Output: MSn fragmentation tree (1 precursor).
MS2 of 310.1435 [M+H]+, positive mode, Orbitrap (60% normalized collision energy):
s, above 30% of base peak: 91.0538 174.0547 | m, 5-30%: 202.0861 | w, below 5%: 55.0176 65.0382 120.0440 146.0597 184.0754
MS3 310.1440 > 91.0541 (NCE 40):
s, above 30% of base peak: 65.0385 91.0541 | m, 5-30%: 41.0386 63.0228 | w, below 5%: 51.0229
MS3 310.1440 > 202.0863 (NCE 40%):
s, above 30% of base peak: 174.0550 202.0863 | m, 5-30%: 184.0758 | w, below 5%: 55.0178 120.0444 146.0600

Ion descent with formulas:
C19H20NO3+ -(C12H13NO3)-> C7H7+
C19H20NO3+ -(C7H8O)-> C12H12NO2+
FORMULA: C19H19NO3
SMILES: O=c1c(CCCOCc2ccccc2)c(O)[nH]c2ccccc12
